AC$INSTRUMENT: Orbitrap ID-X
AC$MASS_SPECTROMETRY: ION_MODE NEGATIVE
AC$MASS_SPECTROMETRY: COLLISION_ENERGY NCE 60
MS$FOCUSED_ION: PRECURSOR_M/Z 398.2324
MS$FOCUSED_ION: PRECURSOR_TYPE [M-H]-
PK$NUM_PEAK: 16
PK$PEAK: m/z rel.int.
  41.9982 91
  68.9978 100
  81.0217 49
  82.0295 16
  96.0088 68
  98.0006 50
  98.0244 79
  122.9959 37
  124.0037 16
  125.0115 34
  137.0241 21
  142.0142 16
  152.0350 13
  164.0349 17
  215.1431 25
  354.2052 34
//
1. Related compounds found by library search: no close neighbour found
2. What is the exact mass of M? 399.2410
3. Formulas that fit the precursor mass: C16H37N3O6S (-1.6 ppm), C24H33NO4 (-3.2 ppm), C20H29N7O2 (+3.5 ppm); 21 CHNOPSFCl formulas within 5 ppm
4. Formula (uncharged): C24H33NO4
5. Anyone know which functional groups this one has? lactam; ketone; alcohol
6. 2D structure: CC=CC=CC1C=CC2CC(C)CCC2C1(C)C(O)=C1C(=O)NC(C(C)O)C1=O
7. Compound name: Altersetin
